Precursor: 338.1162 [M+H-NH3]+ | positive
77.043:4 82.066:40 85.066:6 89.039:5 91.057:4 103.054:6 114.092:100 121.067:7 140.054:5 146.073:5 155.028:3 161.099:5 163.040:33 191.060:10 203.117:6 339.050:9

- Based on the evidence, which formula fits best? C17H23ClN2O4
- Which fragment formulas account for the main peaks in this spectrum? 163.040 C9H7O3+, 121.067 C8H9O+, 114.092 C6H12NO+, 103.054 C8H7+, 91.057 C7H7+, 89.039 C7H5+, 85.066 C5H9O+, 82.066 C5H8N+
- Molecule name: 1-[3-(3-chloro-4-methoxyphenyl)propanoyl]-2-(methoxymethyl)pyrrolidine-2-carboxamide
- Which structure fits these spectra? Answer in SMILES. COCC1(C(N)=O)CCCN1C(=O)CCc1ccc(OC)c(Cl)c1
- Which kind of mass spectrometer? Bruker timsTOF Pro 2
- CE: 20/40/60 eV combined
